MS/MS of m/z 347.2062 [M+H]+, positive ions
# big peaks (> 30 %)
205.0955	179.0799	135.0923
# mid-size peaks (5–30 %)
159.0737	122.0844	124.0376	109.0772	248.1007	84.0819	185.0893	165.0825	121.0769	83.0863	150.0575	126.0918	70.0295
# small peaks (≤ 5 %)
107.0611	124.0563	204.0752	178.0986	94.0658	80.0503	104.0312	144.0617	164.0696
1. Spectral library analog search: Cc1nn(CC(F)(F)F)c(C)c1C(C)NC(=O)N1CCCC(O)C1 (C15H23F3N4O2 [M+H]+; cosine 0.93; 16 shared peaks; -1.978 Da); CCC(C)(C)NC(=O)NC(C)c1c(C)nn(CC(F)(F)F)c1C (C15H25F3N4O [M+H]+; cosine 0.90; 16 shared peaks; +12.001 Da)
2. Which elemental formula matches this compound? C16H25F3N4O
3. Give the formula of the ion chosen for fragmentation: C16H26F3N4O+
4. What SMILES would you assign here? Cc1nn(CC(F)(F)F)c(C)c1C(C)NC(=O)N1CCCC1(C)C
5. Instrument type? Bruker timsTOF Pro 2
6. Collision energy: 60 eV
7. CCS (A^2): 180.1
